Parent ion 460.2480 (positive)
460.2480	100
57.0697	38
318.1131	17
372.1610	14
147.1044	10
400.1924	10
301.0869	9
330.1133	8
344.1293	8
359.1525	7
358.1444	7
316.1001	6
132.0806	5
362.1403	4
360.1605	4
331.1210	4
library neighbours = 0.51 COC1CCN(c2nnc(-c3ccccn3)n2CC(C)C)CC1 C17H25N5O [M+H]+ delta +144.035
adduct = [M+H]+
neutral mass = 459.2410
formula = C29H33NO4
precursor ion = C29H34NO4+
fragments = 400.1924 C26H26NO3+; 372.1610 C24H22NO3+; 344.1293 C22H18NO3+; 330.1133 C21H16NO3+; 318.1131 C20H16NO3+; 301.0869 C20H13O3+; 147.1044 C10H13N+; 57.0697 C4H9+
class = Terphenyls
smiles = CC(C)(C)c1cc(-c2cc(-c3ccc(C(=O)O)cc3)ccc2OCCO)ccc1N1CCCC1
name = Trifarotene
instrument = Orbitrap ID-X
collision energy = NCE 20/60 merged
